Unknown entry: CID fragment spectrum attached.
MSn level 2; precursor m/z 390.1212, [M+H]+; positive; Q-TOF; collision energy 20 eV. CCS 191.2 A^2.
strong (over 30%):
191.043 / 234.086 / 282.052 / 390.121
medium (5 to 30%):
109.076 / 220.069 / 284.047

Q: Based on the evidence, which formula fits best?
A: C15H18F3N5O2S
Q: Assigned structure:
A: Cn1cc(C2CS(=O)CCN2C(=O)c2cnn(CCC(F)(F)F)c2)cn1
